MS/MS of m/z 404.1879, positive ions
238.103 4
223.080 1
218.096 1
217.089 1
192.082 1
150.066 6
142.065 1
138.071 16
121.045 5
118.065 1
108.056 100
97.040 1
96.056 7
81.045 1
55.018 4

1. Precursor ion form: [M+H]+
2. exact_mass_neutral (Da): 403.1808
3. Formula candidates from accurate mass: C23H22FN5O (-0.5 ppm), C17H36Cl2NO3P (-0.9 ppm), C14H31ClFN5O3S (-3.5 ppm), C11H25F3N9O2P (-3.6 ppm); 45 CHNOPSFCl formulas within 5 ppm
4. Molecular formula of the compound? C23H22FN5O
5. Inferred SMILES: O=C(CCNc1ncccn1)NCC(c1ccc(F)cc1)c1c[nH]c2ccccc12
6. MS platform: Orbitrap ID-X
7. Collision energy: NCE 60%
